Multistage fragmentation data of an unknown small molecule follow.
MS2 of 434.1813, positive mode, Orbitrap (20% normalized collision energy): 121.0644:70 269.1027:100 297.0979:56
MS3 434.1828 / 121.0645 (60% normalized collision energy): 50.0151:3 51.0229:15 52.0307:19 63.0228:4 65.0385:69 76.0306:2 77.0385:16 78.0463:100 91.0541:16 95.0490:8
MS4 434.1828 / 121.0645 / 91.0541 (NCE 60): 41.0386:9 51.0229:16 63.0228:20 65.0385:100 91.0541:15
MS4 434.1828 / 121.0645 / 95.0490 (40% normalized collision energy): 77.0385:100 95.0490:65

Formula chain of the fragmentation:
C23H24N5O4+, minus C15H15N5O3 gives C8H9O+, minus CH2O gives C7H7+
C23H24N5O4+, minus C15H15N5O3 gives C8H9O+, minus C2H2 gives C6H7O+
Q: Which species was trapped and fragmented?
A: [M+H]+
Q: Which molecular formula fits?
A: C23H23N5O4
Q: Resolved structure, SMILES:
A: CCOc1ccc(-c2cc3c(=O)n(CC(=O)NCc4cccc(OC)c4)ncn3n2)cc1
